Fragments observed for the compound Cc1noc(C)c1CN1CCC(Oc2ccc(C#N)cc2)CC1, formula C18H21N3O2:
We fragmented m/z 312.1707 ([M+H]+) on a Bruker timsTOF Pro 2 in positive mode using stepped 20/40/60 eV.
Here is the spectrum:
68.0512;6 = C4H6N+
84.0821;3 = C5H10N+
110.0611;100 = C6H8NO+
203.1186;25 = C12H15N2O+
312.1712;12 = C18H22N3O2+
